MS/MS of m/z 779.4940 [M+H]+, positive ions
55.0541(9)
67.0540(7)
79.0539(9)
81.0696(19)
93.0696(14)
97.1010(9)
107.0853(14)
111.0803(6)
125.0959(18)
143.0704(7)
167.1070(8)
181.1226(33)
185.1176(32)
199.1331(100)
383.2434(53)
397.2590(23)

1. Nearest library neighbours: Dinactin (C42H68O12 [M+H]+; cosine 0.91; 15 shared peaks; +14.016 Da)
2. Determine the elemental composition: C43H70O12
3. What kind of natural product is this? Polyketides > Polyethers
4. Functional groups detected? lactone
5. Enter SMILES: C1(CC)CC2CCC(O2)C(C)C(=O)OC(CC)CC2CCC(O2)C(C)C(=O)OC(C)CC2CCC(O2)C(C)C(=O)OC(CC)CC2CCC(O2)C(C)C(=O)O1
6. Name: Trinactin
7. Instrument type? Orbitrap ID-X
8. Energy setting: stepped or merged NCE 15/20/60
